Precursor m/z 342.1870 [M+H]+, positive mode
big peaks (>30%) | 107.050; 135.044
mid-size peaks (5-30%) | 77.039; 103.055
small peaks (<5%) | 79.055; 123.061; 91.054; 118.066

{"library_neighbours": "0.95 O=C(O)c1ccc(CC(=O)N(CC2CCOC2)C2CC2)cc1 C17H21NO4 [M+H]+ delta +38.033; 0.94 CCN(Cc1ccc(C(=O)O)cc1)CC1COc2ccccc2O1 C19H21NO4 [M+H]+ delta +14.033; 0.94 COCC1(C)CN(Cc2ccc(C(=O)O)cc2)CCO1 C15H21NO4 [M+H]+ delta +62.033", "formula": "C21H24FNO2", "fragments": "135.044 C8H7O2+, 107.050 C7H7O+, 103.055 C8H7+, 79.055 C6H7+, 77.039 C6H5+", "diagnostic_ions": "91.054 = benzyl/tropylium, 77.039 = phenyl", "smiles": "O=C(O)c1ccc(CN(CCc2cccc(F)c2)C2CCCC2)cc1", "name": "4-({cyclopentyl[2-(3-fluorophenyl)ethyl]amino}methyl)benzoic acid", "instrument": "Bruker timsTOF Pro 2", "collision_energy": "60 eV", "ccs": "179.4"}
